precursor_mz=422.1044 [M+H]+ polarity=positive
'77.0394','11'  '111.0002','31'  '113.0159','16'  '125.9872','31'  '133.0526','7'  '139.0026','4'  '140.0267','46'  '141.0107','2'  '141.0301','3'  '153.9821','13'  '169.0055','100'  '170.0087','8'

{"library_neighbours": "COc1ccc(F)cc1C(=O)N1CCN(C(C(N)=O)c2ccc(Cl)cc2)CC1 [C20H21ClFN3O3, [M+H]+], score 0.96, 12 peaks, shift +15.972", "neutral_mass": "421.0960", "formula": "C20H21Cl2N3O3", "smiles": "COc1ccc(Cl)cc1C(=O)N1CCN(C(C(N)=O)c2ccc(Cl)cc2)CC1", "instrument": "Bruker timsTOF Pro 2", "collision_energy": "60 eV", "ccs": "202.6"}
